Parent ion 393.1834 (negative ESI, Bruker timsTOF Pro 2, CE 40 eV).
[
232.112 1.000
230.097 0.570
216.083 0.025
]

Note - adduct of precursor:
[M+HCOO]-
Monoisotopic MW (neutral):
348.1838
Possible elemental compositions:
C16H29ClF4O (+2.6 ppm), C22H24N2O2 (+4.1 ppm), C11H24N8O5 (-5.1 ppm), C13H27F3N2O5 (-5.8 ppm), C15H29FN4S2 (+9.9 ppm); 39 CHNOPSFCl formulas within 10 ppm
Molecular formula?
C22H24N2O2
Assign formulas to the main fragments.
232.112 C17H14N-; 230.097 C17H12N-
Assigned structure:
Cc1nc2ccccc2c(-c2ccccc2)c1CC(=O)NC(C)CCO
What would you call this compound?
N-(4-hydroxybutan-2-yl)-2-(2-methyl-4-phenylquinolin-3-yl)acetamide
